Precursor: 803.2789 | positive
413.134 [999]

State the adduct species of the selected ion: [2M+Na]+. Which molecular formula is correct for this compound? C20H18N6O3. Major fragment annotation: 413.134 C20H18N6NaO3+. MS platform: Bruker timsTOF Pro 2. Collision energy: 60 eV. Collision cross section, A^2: 267.9.
